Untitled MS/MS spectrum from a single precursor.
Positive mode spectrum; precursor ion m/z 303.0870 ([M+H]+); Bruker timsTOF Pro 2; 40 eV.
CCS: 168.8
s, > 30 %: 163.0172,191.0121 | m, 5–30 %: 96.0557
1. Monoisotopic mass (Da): 302.0791
2. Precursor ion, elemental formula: C12H11F4N4O+
3. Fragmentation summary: 191.0121 C8H3F4O+; 96.0557 C4H6N3+
4. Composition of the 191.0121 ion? C8H3F4O+
5. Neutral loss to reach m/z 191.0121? C4H8N4
6. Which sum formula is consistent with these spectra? C12H10F4N4O
7. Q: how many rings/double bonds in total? 8
8. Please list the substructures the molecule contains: amide; benzene ring; trifluoromethyl; aryl fluoride
9. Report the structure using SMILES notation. Cc1nc(CNC(=O)c2ccc(F)c(C(F)(F)F)c2)n[nH]1
